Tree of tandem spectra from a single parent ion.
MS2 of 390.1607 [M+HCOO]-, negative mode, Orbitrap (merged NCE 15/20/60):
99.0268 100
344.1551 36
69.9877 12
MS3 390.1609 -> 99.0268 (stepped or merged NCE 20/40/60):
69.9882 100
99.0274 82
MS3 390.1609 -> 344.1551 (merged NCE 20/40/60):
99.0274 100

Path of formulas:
C18H24N5O3S- -(CH2O2)-> C17H22N5OS-
Which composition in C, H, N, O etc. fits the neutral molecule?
C17H23N5OS
Write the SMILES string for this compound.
CCCc1nnsc1C(=O)NCC1CCN(c2ccncc2)CC1
